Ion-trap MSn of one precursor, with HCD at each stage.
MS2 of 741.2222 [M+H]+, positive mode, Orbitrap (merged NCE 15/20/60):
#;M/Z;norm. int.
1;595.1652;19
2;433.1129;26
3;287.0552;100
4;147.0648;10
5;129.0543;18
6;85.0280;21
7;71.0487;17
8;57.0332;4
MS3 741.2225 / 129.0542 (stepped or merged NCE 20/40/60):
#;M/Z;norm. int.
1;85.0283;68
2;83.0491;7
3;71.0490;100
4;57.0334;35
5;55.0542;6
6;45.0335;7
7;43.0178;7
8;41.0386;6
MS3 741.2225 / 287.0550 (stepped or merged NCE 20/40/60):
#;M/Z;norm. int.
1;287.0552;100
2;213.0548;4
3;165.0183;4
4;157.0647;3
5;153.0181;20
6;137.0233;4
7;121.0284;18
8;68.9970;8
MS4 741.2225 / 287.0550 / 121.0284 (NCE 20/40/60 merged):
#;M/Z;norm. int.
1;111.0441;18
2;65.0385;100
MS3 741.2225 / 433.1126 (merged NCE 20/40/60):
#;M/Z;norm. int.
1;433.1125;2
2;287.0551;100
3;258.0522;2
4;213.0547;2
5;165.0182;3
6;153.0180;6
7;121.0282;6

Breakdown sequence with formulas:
C33H41O19+, minus C27H32O16 gives C6H9O3+
C33H41O19+, minus C18H30O13 gives C15H11O6+, minus C8H6O4 gives C7H5O2+
C33H41O19+, minus C12H20O9 gives C21H21O10+
1. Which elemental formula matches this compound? C33H40O19
2. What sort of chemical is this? Flavonoids
3. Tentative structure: CC1OC(Oc2cc(O)c3c(=O)c(OC4OC(C)C(O)C(O)C4O)c(-c4ccc(O)cc4)oc3c2)C(OC2OC(CO)C(O)C(O)C2O)C(O)C1O
4. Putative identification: Grosvenorine
